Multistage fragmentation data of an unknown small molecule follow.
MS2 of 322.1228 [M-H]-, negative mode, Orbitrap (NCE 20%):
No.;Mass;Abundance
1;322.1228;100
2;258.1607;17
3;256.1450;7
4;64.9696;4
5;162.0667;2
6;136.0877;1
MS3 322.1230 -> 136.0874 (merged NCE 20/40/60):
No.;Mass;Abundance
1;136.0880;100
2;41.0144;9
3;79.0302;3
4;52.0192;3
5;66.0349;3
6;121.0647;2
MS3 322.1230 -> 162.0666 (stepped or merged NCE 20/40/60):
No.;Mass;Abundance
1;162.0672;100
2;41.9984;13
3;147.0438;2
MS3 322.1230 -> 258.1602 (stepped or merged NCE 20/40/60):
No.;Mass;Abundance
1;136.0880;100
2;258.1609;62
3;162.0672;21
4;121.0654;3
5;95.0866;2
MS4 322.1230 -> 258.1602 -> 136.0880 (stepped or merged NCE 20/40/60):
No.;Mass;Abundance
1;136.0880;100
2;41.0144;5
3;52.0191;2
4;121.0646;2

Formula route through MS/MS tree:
C15H20N3O3S- -(C8H10O3S)-> C7H10N3-
C15H20N3O3S- -(C7H12O2S)-> C8H8N3O-
C15H20N3O3S- -(O2S)-> C15H20N3O- -(C8H10O)-> C7H10N3-
1. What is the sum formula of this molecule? C15H21N3O3S
2. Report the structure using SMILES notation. Cc1c(NC(=O)C2CC23CCS(=O)(=O)CC3)n[nH]c1C1CC1
